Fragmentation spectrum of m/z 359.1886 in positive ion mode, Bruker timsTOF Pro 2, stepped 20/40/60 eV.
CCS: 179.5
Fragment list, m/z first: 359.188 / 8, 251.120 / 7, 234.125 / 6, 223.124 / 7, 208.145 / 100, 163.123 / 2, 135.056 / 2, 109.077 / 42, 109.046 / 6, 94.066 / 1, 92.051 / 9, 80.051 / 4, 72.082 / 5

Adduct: [M+H]+
Formula: C19H23FN4O2
Smiles: C(=O)(NCc1ccc(F)cc1)NC(CCC)C(=O)NCc1cccnc1
